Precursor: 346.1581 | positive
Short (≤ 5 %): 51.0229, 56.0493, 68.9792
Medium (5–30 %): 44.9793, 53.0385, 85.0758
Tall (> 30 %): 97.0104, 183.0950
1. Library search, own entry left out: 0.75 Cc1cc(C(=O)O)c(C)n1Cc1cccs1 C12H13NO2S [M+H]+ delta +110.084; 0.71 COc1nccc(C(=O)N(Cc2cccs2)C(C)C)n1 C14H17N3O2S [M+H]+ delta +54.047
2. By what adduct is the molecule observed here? [M+H]+
3. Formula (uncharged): C18H23N3O2S
4. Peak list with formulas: 183.0950 C9H15N2S+, 97.0104 C5H5S+, 53.0385 C4H5+
5. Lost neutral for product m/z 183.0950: C9H9NO2
6. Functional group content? tertiary amine; urea; benzene ring; piperazine; thiophene
7. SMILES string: CCOc1ccc(NC(=O)N2CCN(Cc3ccsc3)CC2)cc1
8. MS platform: Orbitrap ID-X, MSn scans merged into one pseudo-MS2
9. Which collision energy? NCE 15/20/40/60 merged
